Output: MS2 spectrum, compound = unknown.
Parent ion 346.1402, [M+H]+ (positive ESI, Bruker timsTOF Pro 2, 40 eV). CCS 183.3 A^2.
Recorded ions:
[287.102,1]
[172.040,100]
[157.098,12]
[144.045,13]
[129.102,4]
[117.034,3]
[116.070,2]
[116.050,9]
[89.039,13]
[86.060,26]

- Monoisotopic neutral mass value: 345.1325
- Precursor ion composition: C17H20N3O5+
- Assigned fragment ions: 172.040 C10H6NO2+; 157.098 C7H13N2O2+; 144.045 C9H6NO+; 129.102 C6H13N2O+; 116.050 C8H6N+; 89.039 C7H5+; 86.060 C4H8NO+
- Can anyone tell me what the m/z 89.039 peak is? C7H5+
- Interpret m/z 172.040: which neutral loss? C7H14N2O3
- Which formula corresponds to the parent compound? C17H19N3O5
- How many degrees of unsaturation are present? 10
- Substructure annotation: carboxylic acid, amide, benzene ring
- Resolved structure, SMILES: CC(=O)NCCN(C(=O)c1ccc(-c2cnco2)cc1)C(C)C(=O)O
- State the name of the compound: 2-[N-(2-acetamidoethyl)-1-[4-(1,3-oxazol-5-yl)phenyl]formamido]propanoic acid
